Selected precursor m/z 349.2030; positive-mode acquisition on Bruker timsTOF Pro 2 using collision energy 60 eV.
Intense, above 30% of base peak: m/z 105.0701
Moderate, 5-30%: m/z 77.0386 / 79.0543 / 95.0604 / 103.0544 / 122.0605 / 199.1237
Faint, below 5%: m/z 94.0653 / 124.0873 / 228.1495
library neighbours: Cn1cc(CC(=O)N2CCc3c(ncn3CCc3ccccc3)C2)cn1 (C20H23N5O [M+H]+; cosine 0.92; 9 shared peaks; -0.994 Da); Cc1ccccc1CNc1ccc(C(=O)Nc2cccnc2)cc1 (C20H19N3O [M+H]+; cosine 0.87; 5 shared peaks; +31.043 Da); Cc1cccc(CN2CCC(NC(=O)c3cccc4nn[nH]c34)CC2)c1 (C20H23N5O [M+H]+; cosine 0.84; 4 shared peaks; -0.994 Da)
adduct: [M+H]+
neutral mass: 348.1950
formula: C21H24N4O
groups: amide, benzene ring, imidazole
name: 3,5-dimethyl-2-[1-(2-phenylethyl)-1H,4H,5H,6H,7H-imidazo[4,5-c]pyridine-5-carbonyl]-1H-pyrrole
smiles: Cc1cc(C)c(C(=O)N2CCc3c(ncn3CCc3ccccc3)C2)[nH]1
